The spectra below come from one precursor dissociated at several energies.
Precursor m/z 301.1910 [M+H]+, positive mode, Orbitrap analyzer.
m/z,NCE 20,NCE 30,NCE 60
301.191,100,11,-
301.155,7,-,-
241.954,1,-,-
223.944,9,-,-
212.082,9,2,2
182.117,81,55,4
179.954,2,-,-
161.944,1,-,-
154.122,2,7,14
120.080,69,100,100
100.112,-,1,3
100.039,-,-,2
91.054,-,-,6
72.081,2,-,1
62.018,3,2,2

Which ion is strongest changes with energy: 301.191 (C18H25N2O2+) at the low end, 120.080 (C8H10N+) at the high end.
{"fragments": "182.117 C10H16NO2+; 154.122 C9H16NO+; 120.080 C8H10N+", "formula": "C18H24N2O2", "smiles": "C1CCCCCN1C(=O)C1CC(=O)N(c2ccccc2C)C1"}
